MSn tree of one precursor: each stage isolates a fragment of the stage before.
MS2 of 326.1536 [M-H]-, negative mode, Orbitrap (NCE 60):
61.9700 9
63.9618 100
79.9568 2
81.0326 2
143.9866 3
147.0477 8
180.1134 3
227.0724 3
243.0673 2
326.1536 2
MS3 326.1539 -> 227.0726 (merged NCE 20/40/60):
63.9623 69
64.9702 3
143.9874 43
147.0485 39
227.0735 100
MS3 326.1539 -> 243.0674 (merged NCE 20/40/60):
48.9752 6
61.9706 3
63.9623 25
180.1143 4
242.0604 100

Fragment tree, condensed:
C15H24N3O3S- -(C6H11)-> C9H13N3O3S-
formula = C15H25N3O3S
smiles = C1CC(Cn2cc(NS(=O)(=O)C3CCCCC3)cn2)CCO1
